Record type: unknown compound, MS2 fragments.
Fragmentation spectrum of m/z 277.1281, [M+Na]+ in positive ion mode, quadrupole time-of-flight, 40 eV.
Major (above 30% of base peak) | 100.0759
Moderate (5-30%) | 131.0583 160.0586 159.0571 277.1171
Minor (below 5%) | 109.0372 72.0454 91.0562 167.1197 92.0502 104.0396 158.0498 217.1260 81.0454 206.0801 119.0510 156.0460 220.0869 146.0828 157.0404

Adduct [M+Na]+ -> M = 277.1281 - 22.9892 = 254.1389 Da
10 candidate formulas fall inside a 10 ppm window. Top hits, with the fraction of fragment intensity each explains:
C8H19FN4O4 -0.6 ppm, 79%
C9H23N2O4P -2.6 ppm, 69%
C11H18N4O3 +3.9 ppm, 87%
C9H15FN8 -5.9 ppm, 83%
C8H22N4O3S -9.4 ppm, 78%
m/z 72.0454: C3H6NO+ (C11H18N4O3); unassigned (C9H15FN8).
Highest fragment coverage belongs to C11H18N4O3, which deviates by +3.9 ppm and has RDBE 5.
Explaining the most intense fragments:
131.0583 C6H8N2Na+, loss of C5H10N2O3
109.0372 C3H6N2NaO+, loss of C8H12N2O2
100.0759 C5H10NO+, loss of C6H8N3NaO2; methylene-morpholinium
92.0502 C6H6N+, loss of C5H12N3NaO3
72.0454 C3H6NO+, loss of C8H12N3NaO2
Spectrum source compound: c1(CN2CCOC(C)C2C(N)=O)noc(CC)n1, C11H18N4O3.
